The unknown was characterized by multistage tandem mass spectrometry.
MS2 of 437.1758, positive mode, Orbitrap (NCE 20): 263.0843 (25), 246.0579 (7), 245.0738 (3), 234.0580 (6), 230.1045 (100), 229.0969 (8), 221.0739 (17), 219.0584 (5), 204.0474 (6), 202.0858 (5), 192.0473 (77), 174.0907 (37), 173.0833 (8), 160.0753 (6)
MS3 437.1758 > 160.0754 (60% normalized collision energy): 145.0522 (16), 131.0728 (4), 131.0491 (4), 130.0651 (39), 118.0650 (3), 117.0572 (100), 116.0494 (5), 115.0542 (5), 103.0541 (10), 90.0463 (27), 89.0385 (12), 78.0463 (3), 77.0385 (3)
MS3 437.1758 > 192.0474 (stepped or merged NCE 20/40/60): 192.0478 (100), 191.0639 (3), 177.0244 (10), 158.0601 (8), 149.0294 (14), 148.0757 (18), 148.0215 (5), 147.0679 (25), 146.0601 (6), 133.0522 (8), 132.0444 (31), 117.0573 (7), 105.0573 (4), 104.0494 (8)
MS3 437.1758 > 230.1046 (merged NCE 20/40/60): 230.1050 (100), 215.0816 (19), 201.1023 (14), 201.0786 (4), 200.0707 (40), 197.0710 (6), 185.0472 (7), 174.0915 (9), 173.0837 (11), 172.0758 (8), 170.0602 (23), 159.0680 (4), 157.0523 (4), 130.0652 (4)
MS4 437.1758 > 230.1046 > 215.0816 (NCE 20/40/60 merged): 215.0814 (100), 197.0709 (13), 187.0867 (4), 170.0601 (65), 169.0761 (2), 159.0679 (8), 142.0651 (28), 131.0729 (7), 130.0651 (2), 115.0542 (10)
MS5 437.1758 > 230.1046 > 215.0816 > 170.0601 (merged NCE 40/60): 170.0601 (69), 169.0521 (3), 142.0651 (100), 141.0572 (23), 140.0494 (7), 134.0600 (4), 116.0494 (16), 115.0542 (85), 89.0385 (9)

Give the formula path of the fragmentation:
C22H25N6O2S+ -(C12H15N5OS)-> C10H10NO+
1. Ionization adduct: [M+H]+
2. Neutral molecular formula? C22H24N6O2S
3. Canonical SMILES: C(CNC(=O)CSc1nnnn1-c1ccccc1CC)c1c[nH]c2cc(OC)ccc12
4. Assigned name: 2-[1-(2-ethylphenyl)tetrazol-5-yl]sulfanyl-N-[2-(6-methoxy-1H-indol-3-yl)ethyl]acetamide
